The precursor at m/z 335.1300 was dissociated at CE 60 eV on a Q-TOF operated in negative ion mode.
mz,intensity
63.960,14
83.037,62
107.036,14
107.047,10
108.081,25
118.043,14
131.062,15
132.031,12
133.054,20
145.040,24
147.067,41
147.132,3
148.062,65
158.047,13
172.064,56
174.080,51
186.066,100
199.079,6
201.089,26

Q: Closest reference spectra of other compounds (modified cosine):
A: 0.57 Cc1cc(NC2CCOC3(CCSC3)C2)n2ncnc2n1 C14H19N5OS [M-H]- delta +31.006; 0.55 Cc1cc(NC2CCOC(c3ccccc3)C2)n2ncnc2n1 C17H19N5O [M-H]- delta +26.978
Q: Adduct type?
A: [M-H]-
Q: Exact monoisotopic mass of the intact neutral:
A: 336.1368
Q: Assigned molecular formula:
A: C14H20N6O2S
Q: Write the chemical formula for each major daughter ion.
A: 174.080 C8H8N5-; 172.064 C8H6N5-; 158.047 C7H4N5-; 148.062 C6H6N5-; 147.067 C7H7N4-; 132.031 C5H2N5-; 118.043 C6H4N3-
Q: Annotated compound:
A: N-cyclopentyl-1-{5-methyl-[1,2,4]triazolo[1,5-a]pyrimidin-7-yl}azetidine-3-sulfonamide
Q: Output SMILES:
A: Cc1cc(N2CC(S(=O)(=O)NC3CCCC3)C2)n2ncnc2n1
